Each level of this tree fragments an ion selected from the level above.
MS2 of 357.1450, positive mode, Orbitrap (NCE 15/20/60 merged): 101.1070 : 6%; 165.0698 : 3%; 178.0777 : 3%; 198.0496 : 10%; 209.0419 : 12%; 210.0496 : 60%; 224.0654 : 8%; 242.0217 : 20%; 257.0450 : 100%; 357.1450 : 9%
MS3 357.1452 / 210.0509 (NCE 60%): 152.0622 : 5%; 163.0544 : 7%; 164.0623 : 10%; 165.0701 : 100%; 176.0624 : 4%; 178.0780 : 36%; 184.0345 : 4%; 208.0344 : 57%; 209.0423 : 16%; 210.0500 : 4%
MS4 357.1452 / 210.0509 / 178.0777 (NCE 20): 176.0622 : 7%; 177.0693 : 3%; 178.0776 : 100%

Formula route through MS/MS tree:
C20H25N2S2+, minus C6H15N2S gives C14H10S+, minus S gives C14H10+
What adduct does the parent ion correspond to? [M+H]+
Elemental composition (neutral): C20H24N2S2
Can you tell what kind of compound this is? Organoheterocyclic compounds > Benzothiepins > Dibenzothiepins
Can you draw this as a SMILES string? CSc1ccc2c(c1)C(N1CCN(C)CC1)Cc1ccccc1S2
